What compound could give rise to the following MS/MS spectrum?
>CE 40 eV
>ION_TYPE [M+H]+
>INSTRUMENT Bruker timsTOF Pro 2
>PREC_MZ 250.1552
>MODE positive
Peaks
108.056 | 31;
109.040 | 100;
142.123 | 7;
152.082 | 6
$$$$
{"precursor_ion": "C13H20N3O2+", "fragments": "152.082 C7H10N3O+, 142.123 C8H16NO+, 109.040 C5H5N2O+, 108.056 C5H6N3+", "formula": "C13H19N3O2", "groups": "amide, morpholine, pyrazole", "smiles": "Cc1cc(C(=O)N2CCOC3CCCCC32)[nH]n1", "name": "4-(3-methyl-1H-pyrazole-5-carbonyl)-octahydro-2H-1,4-benzoxazine"}
